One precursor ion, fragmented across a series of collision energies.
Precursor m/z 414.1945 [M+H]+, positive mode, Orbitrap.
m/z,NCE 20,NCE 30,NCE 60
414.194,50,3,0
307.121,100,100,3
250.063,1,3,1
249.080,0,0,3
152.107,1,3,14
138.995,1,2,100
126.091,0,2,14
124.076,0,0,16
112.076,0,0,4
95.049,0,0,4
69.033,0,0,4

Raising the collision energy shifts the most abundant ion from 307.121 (C16H20ClN2O2+) to 138.995 (C7H4ClO+).
fragments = 307.121 C16H20ClN2O2+, 152.107 C9H14NO+, 138.995 C7H4ClO+, 126.091 C7H12NO+, 124.076 C7H10NO+
formula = C23H28ClN3O2
class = Benzenoids > Benzene and substituted derivatives > Benzoyl derivatives
smiles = CN(CCCNC(=O)C1CCCN(C(=O)c2cccc(Cl)c2)C1)c1ccccc1
